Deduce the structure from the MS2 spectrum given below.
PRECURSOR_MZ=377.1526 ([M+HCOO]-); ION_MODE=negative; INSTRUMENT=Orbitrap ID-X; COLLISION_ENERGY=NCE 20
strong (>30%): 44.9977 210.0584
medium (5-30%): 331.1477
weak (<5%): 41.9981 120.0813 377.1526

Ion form [M+HCOO]-; neutral M computed as 377.1526 - 44.9982 = 332.1544.
Mass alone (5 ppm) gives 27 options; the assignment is C18H24N2O2S, error -4.4 ppm, RDBE 8.
Peak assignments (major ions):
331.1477 C18H23N2O2S-, loss of formic acid from the adduct (CH2O2)
210.0584 C10H12NO2S-, loss of C9H13NO2
Fragment-to-structure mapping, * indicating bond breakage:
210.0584 *C(=O)NCCC(CCO)c1cccs1
ID: Cc1ccc(NC(=O)NCCC(CCO)c2cccs2)cc1C  FORMULA: C18H24N2O2S
Note: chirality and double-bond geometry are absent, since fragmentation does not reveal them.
